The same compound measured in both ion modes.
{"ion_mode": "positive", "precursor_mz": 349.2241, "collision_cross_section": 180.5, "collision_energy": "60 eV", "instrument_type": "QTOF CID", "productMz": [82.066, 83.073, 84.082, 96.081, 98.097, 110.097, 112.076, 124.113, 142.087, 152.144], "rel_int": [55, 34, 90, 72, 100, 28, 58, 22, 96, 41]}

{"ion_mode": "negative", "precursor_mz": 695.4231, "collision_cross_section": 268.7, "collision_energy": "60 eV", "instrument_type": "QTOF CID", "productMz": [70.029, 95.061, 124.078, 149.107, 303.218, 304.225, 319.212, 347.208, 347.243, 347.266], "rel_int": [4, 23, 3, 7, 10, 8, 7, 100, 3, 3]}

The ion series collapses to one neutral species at 348.2168 from 349.2241 as [M+H]+, 348.2152 from 695.4231 as [2M-H]-.
1. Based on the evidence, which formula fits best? C18H28N4O3
2. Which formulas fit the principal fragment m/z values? from the [2M-H]- precursor, 347.208 C18H27N4O3-, 149.107 C9H13N2-, 95.061 C5H7N2-, 70.029 C3H4NO-
3. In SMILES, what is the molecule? Cc1cc(C)n(C2CCCN(C3CCCCN(CC(=O)O)C3=O)C2)n1
4. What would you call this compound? 2-{3-[3-(3,5-dimethyl-1H-pyrazol-1-yl)piperidin-1-yl]-2-oxoazepan-1-yl}acetic acid
